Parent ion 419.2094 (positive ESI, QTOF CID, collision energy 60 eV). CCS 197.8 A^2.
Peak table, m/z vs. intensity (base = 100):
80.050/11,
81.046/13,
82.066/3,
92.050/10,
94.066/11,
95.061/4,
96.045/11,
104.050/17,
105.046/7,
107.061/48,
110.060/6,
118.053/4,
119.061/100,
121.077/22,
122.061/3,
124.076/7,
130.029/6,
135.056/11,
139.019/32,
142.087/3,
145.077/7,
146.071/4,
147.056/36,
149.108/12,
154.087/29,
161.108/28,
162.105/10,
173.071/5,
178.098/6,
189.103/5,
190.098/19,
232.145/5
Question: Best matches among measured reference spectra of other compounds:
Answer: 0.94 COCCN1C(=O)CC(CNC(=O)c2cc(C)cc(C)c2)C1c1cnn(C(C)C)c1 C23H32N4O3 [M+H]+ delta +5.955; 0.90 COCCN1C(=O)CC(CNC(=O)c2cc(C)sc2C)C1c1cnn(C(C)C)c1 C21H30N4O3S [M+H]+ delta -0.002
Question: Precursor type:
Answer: [M+H]+
Question: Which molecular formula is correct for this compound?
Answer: C21H27FN4O4
Question: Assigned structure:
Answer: COCCN1C(=O)CC(CNC(=O)c2c(O)cccc2F)C1c1cnn(C(C)C)c1
